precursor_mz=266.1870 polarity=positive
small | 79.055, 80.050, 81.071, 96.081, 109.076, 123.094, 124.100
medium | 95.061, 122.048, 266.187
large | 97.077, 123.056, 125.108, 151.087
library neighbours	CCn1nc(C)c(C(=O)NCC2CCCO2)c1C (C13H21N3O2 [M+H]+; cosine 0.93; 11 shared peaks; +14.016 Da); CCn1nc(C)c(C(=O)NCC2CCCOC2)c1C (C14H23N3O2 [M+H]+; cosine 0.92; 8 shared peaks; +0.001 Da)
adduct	[M+H]+
candidate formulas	C7H23N9S (0.0 ppm), C14H23N3O2 (+2.6 ppm), C12H28NO3P (-3.6 ppm), C13H28ClNO2 (-4.3 ppm), C9H24ClN7 (+5.9 ppm); 7 CHNOPSFCl formulas within 10 ppm
formula	C14H23N3O2
fragments	151.087 C8H11N2O+, 125.108 C7H13N2+, 123.056 C6H7N2O+, 122.048 C6H6N2O+, 97.077 C5H9N2+
smiles	CCn1nc(C)c(C(=O)NCC2CCOCC2)c1C
name	1-ethyl-3,5-dimethyl-N-[(oxan-4-yl)methyl]-1H-pyrazole-4-carboxamide
instrument	Bruker timsTOF Pro 2
collision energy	40 eV
ccs	171.4
